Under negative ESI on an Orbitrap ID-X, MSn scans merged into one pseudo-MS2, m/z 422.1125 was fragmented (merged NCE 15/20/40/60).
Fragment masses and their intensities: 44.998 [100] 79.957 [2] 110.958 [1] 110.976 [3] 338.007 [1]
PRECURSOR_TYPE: [M+HCOO]-. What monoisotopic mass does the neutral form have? 377.1142. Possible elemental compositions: C18H20ClN3O4 (+0.2 ppm), C15H23NO8S (-0.4 ppm), C17H20N3O5P (+0.6 ppm), C16H16FN5O5 (+2.0 ppm), C12H29ClN3O2PS2 (+4.1 ppm); 55 CHNOPSFCl formulas within 5 ppm. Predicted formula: C18H20ClN3O4. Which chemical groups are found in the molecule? amide; alcohol; benzene ring; pyrrolidine; aryl chloride. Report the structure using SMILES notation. CCc1nnc(C2CC(O)CN2C(=O)C2COc3ccc(Cl)cc3C2)o1.
